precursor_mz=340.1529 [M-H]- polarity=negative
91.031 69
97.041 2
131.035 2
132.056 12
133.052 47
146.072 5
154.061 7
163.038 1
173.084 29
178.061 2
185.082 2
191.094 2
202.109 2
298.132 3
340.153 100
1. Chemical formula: C16H19N7O2
2. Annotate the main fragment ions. 173.084 C9H9N4-, 133.052 C6H5N4-, 91.031 C5H3N2-
3. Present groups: pyrrolidine, pyrimidine
4. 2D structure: Cn1c(N2CCC(Nc3ncnn4cccc34)C2)cc(=O)n(C)c1=O
5. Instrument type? Bruker timsTOF Pro 2
6. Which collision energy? 20/40/60 eV combined
7. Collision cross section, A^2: 185.7
